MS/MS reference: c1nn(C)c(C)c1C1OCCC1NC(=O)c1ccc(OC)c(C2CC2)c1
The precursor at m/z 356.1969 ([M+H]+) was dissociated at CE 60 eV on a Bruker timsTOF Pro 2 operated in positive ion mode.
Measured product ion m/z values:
77.0394  9 / 78.0476  10 / 79.0551  4 / 89.0394  3 / 91.0552  64 / 102.0475  3 / 103.0552  23 / 104.0628  45 / 107.0498  8 / 109.0770  3 / 115.0552  89 / 117.0708  19 / 128.0631  4 / 131.0505  35 / 132.0579  61 / 145.0289  4 / 145.0652  5 / 147.0817  19 / 173.0611  8 / 175.0764  100
CCS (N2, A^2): 197.1
